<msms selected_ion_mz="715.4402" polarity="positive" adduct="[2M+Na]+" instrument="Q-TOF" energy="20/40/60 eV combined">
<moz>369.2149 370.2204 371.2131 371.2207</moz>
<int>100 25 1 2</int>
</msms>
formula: C20H30N2O3
